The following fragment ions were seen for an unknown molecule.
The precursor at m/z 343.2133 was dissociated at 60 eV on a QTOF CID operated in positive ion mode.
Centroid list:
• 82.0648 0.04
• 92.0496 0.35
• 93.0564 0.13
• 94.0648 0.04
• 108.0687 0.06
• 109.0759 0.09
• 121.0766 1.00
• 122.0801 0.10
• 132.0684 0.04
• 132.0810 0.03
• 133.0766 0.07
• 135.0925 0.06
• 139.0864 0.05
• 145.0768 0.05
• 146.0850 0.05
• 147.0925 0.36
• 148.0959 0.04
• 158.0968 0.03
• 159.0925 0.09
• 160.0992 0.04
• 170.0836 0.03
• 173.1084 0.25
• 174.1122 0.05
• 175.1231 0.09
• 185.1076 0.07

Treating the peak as [M+H]+ leaves a neutral of 343.2133 - 1.0073 = 342.2060 Da.
Against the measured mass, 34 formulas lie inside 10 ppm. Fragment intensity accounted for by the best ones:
C19H26N4O2 +1.3 ppm, 96%
C12H23FN10O +5.8 ppm, 89%
C15H22N10 +9.2 ppm, 90%
C14H24F2N8 -9.3 ppm, 90%
The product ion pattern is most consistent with C19H26N4O2 (mass error +1.3 ppm, RDBE 9).
Assign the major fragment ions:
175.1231 C11H15N2+, loss of C8H12N2O2
173.1084 C11H13N2+, loss of C8H14N2O2
159.0925 C10H11N2+, loss of C9H16N2O2
147.0925 C9H11N2+, loss of C10H16N2O2
121.0766 C7H9N2+, loss of C12H18N2O2
109.0759 C6H9N2+, loss of C13H18N2O2
92.0496 C6H6N+, loss of C13H21N3O2
Verdict: Cc1ccc(N2CCC(C(=O)N3CCN(C4CC4)C(=O)C3)CC2)nc1 (formula C19H26N4O2).
